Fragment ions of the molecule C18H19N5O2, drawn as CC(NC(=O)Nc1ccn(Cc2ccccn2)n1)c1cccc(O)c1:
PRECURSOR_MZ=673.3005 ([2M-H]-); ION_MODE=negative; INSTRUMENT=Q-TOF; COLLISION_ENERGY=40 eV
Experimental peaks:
119.051[26];136.077[450];162.059[51];173.083[48];336.147[1000]
